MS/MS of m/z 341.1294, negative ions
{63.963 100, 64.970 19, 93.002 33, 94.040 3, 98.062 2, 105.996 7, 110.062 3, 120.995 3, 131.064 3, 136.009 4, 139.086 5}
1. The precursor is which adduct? [M-H]-
2. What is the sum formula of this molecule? C14H22N4O4S
3. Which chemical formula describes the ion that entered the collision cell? C14H21N4O4S-
4. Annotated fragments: 139.086 C7H11N2O-; 105.996 C2H4NO2S-; 93.002 C2H5O2S-; 64.970 HO2S-; 63.963 O2S-
5. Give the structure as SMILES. CN1C(=O)CCC(CNS(=O)(=O)C2COC2)C1c1cnn(C)c1
6. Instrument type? Bruker timsTOF Pro 2
7. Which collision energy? 60 eV
8. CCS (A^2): 181.2
